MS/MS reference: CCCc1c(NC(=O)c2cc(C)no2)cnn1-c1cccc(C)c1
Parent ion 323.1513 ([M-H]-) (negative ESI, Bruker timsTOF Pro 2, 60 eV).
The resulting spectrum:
{82.029, 1.00} <C4H4NO->; {106.066, 0.60}; {116.051, 0.41}; {130.063, 0.30}; {155.060, 0.75} <C10H7N2->; {156.081, 0.62} <C11H10N->; {168.067, 0.17} <C11H8N2->; {172.112, 0.13}; {181.077, 0.52} <C12H9N2->; {195.081, 0.17}; {195.089, 0.34}; {210.064, 0.40}
CCS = 187.5
